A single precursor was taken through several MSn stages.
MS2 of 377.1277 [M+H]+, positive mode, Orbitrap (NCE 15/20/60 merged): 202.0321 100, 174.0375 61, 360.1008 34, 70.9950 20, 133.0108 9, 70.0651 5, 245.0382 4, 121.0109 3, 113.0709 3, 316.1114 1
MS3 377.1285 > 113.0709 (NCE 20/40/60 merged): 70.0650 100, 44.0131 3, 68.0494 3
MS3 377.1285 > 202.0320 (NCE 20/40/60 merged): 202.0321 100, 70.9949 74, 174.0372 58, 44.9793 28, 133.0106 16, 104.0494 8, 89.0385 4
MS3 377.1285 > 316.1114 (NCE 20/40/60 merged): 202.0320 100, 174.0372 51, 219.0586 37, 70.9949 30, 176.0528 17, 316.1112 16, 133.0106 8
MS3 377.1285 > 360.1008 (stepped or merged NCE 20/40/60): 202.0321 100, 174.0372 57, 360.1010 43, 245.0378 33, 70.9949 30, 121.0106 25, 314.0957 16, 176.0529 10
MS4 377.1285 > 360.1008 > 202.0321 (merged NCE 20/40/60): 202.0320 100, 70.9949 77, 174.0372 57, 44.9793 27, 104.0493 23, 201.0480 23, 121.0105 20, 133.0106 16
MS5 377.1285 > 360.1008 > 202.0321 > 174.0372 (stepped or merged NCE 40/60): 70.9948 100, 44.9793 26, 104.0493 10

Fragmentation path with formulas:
C17H21N4O4S+ -(C12H12N2O3S)-> C5H9N2O+
C17H21N4O4S+ -(C6H13N3O3)-> C11H8NOS+
C17H21N4O4S+ -(CH3NO2)-> C16H18N3O2S+
C17H21N4O4S+ -(H3N)-> C17H18N3O4S+ -(C6H10N2O3)-> C11H8NOS+ -(CO)-> C10H8NS+
Neutral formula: C17H20N4O4S
Deduced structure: c1ccccc1-c1nc(C)c(C(=O)NC(CCCNC(N)=O)C(=O)O)s1
What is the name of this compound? EiM08-03954
